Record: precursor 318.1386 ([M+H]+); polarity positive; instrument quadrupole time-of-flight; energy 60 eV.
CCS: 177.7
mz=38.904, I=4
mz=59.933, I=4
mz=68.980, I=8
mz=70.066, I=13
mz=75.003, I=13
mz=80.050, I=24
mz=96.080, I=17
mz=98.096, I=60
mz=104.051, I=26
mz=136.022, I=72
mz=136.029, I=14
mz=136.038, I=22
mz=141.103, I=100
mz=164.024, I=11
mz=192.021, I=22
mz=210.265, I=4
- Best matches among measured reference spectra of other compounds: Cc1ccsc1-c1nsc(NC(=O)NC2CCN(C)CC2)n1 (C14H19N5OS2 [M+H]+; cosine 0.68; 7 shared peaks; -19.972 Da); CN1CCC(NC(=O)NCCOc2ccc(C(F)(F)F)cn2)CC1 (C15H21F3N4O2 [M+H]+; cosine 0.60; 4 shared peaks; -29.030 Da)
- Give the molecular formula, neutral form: C15H19N5OS
- Note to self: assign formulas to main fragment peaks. 192.021 C8H6N3OS+, 141.103 C7H13N2O+, 98.096 C6H12N+, 96.080 C6H10N+, 80.050 C5H6N+, 70.066 C4H8N+
- What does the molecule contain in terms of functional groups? tertiary amine, urea, benzene ring, piperidine
- Top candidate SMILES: CN1CCC(NC(=O)Nc2nc(-c3ccccc3)ns2)CC1
